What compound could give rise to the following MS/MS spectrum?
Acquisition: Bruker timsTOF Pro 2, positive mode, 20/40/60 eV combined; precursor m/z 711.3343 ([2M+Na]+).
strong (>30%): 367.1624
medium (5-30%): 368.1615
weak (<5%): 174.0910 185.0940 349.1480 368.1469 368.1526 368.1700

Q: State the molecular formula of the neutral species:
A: C19H24N2O4
Q: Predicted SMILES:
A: COc1ccc(CNC(=O)NC(C)(CO)c2ccccc2)cc1OC
